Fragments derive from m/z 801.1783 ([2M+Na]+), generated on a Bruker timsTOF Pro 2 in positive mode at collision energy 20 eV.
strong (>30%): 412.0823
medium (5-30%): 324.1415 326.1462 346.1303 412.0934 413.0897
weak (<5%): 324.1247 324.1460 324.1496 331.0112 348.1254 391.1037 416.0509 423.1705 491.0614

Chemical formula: C17H16FN5O3S
The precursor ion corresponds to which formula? C34H32F2N10NaO6S2+
